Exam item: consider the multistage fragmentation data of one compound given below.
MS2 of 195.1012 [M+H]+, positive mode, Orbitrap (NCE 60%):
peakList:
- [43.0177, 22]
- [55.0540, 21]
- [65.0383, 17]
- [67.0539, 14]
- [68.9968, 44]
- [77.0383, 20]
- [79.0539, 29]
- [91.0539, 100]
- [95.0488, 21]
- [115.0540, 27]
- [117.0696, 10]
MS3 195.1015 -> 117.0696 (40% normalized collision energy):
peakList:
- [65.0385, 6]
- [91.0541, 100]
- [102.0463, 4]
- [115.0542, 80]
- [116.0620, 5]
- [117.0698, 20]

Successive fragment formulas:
C11H15O3+ -(C2H6O3)-> C9H9+
formula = C11H14O3
smiles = CCC=Cc1c(OC)cc(=O)oc1C
